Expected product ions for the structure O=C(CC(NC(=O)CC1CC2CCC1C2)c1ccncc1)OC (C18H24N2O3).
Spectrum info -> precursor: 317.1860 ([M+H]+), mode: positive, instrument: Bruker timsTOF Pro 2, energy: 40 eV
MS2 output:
m/z	intensité [%]
180.090	100
121.077	87
257.166	78
107.061	34
108.069	28
164.071	22
317.187	18
94.066	14
244.158	10
109.102	8
Collision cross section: 184.1
